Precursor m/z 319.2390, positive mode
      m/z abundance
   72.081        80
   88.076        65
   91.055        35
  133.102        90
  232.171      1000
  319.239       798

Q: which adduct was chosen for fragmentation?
[M+H]+
Which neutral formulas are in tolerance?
C12H30N8S (+1.0 ppm), C19H30N2O2 (+3.1 ppm), C12H27FN8O (+8.0 ppm); 10 CHNOPSFCl formulas within 10 ppm
Which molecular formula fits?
C19H30N2O2
Give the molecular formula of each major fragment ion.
232.171 C15H22NO+; 133.102 C10H13+; 91.055 C7H7+; 88.076 C4H10NO+; 72.081 C4H10N+
List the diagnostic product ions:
91.055 = benzyl/tropylium
Predicted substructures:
amide, tertiary amine, benzene ring, morpholine
Annotated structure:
CCCC(C(=O)NCC(C)(C)N1CCOCC1)c1ccccc1
Name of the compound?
N-[2-methyl-2-(morpholin-4-yl)propyl]-2-phenylpentanamide
Instrument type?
Bruker timsTOF Pro 2
Collision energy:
20 eV
CCS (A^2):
180.1
